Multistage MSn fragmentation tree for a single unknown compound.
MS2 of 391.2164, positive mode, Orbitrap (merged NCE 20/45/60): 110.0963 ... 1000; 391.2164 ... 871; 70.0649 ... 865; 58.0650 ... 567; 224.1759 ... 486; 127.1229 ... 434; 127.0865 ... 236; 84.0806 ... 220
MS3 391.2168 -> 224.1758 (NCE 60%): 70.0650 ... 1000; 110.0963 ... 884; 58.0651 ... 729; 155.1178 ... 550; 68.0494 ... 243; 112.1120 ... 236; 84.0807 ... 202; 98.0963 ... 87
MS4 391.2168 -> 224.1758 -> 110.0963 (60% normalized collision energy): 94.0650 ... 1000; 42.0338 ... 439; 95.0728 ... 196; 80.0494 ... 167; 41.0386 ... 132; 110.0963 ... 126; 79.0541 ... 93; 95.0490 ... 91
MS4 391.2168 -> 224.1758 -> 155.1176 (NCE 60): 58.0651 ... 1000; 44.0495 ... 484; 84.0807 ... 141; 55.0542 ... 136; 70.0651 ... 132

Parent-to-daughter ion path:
C20H31N4O2S+ -(C8H9NOS)-> C12H22N3O+ -(C5H10N2O)-> C7H12N+
C20H31N4O2S+ -(C8H9NOS)-> C12H22N3O+ -(C4H7N)-> C8H15N2O+
adduct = [M+H]+
formula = C20H30N4O2S
smiles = O=C(NCC1CCCN(CC(=O)N2CCc3sccc3C2)C1)C1CCCN1
